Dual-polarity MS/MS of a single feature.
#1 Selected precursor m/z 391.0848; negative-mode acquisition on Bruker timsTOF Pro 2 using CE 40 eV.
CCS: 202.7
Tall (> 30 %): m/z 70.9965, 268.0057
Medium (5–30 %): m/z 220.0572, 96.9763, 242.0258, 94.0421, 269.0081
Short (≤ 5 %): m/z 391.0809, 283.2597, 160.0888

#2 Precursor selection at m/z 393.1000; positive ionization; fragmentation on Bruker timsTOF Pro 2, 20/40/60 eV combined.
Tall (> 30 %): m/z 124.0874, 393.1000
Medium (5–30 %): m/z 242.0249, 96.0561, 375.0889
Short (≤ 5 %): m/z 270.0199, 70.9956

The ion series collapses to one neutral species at 392.0921 from 391.0848 as [M-H]-; 392.0927 from 393.1000 as [M+H]+.
Q: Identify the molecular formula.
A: C18H15F3N4OS
Q: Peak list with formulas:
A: from the [M+H]+ precursor, 375.0889 C18H14F3N4S+; 270.0199 C12H7F3NOS+; 242.0249 C11H7F3NS+; 124.0874 C6H10N3+; 96.0561 C4H6N3+
Q: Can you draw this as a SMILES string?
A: C1CCn2nc(NC(=O)Cc3csc(-c4ccc(C(F)(F)F)cc4)n3)cc21
